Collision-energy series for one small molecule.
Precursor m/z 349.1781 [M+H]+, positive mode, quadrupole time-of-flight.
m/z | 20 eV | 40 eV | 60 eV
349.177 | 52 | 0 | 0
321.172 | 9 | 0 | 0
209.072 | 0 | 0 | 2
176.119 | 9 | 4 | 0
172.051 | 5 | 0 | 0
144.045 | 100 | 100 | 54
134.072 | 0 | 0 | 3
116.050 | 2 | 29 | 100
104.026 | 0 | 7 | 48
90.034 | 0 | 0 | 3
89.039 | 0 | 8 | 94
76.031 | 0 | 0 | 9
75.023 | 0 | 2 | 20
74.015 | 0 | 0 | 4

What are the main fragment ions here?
116.050 C8H6N+; 89.039 C7H5+; 75.023 C6H3+
Suggest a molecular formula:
C19H20N6O
Can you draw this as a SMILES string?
CN(C(=O)c1ccc(-n2ccnn2)cc1)c1cccnc1N1CCCC1
